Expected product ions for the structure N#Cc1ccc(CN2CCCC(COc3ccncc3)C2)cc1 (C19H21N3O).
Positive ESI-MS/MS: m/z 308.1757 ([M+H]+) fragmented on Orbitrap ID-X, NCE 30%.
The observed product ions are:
• 96.081|2 = C6H10N+
• 98.096|6 = C6H12N+
• 116.049|16 = C8H6N+
• 159.091|15 = C10H11N2+
• 191.118|2 = C11H15N2O+
• 211.086|5
• 213.139|100 = C14H17N2+
• 308.176|35 = C19H22N3O+
